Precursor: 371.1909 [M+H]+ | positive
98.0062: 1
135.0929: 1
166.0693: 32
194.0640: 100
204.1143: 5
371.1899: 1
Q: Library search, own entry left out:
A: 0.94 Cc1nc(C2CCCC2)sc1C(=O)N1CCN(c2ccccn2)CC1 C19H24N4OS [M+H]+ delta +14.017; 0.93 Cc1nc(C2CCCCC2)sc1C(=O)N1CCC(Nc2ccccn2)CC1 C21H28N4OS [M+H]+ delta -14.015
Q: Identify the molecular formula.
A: C20H26N4OS
Q: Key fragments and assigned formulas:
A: 204.1143 C11H14N3O+; 194.0640 C10H12NOS+; 166.0693 C9H12NS+
Q: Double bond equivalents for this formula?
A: 10
Q: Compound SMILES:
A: Cc1nc(C2CCCC2)sc1C(=O)N1CCCN(c2ccccn2)CC1
Q: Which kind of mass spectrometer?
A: Bruker timsTOF Pro 2
Q: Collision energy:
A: 40 eV
Q: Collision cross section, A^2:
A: 189.9
